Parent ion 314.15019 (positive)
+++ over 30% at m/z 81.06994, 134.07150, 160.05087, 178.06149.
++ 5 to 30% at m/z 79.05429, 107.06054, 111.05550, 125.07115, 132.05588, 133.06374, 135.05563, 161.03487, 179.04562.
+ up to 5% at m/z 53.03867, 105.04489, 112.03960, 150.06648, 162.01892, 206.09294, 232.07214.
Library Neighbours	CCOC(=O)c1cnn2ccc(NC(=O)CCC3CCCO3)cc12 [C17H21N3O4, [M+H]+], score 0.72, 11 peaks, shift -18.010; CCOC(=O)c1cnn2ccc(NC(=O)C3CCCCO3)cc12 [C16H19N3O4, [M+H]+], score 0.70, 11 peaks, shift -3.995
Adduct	[M+H]+
Candidate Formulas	C17H19N3O3 (+0.9 ppm), C10H19N9OS (-1.3 ppm), C9H23N5O5S (+2.9 ppm); 17 CHNOPSFCl formulas within 5 ppm
Formula	C17H19N3O3
Precursor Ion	C17H20N3O3+
Smiles	CCOC(=O)c1cnn2ccc(NC(=O)C3CC=CCC3)cc12
Instrument	Orbitrap ID-X
Collision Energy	60% (normalized)
